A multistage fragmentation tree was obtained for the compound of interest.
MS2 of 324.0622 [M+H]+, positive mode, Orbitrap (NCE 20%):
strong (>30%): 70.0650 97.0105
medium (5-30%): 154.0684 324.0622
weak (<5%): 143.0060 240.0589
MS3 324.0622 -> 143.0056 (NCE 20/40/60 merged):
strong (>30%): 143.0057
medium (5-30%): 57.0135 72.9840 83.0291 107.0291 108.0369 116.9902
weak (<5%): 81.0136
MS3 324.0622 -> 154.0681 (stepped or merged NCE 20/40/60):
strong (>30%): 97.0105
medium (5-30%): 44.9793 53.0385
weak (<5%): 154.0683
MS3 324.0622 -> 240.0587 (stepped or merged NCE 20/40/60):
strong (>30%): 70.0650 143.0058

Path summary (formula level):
C16H16ClFNOS+ -(C9H11NOS)-> C7H5ClF+
C16H16ClFNOS+ -(C8H4ClFO)-> C8H12NS+
C16H16ClFNOS+ -(C4H4S)-> C12H12ClFNO+
formula	C16H15ClFNOS
smiles	O=C(Cc1c(F)cccc1Cl)N(Cc1ccsc1)C1CC1
